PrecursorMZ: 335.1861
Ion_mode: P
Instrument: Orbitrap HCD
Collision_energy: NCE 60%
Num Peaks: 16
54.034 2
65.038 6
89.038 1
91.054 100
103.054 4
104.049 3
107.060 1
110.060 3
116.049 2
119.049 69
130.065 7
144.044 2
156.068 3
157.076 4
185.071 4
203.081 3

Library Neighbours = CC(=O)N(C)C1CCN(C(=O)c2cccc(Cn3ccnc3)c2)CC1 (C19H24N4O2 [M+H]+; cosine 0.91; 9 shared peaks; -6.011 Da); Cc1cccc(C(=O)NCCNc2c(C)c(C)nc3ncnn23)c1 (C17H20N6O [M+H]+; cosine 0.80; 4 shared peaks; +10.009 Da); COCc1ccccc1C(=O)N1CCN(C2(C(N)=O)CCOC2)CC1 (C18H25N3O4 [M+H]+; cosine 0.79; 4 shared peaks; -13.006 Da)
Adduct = [M+H]+
Candidate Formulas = C12H26N6O3S (+0.3 ppm), C20H22N4O (-1.6 ppm), C13H19FN10 (+3.0 ppm), C14H27ClN4O3 (+5.0 ppm); 15 CHNOPSFCl formulas within 5 ppm
Formula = C20H22N4O
Fragments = 130.065 C9H8N+, 119.049 C8H7O+, 91.054 C7H7+
Smiles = c1cccnc1CN(C(=O)c1cccc(Cn2ccnc2)c1)C(C)C
